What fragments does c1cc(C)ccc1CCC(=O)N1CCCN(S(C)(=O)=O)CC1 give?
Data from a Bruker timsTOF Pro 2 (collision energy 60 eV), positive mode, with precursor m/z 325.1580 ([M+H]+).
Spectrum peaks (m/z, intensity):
105.070 (100), 99.092 (24), 119.086 (21), 79.054 (16), 101.108 (16), 77.038 (15), 91.054 (15), 103.054 (13), 117.070 (9), 70.065 (4), 179.086 (4), 85.076 (4), 68.049 (4), 122.027 (3)
Ion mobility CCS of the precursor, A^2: 171.7
